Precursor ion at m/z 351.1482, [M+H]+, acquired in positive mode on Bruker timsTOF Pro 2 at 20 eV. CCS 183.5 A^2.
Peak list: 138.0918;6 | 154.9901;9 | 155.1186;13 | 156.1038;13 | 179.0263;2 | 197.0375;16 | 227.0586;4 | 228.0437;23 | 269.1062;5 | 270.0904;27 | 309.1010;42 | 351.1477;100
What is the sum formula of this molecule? C18H23ClN2O3. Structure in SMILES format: CC(C)Oc1ccc(Cl)cc1C(=O)N1CC(NC(=O)C2CCC2)C1.
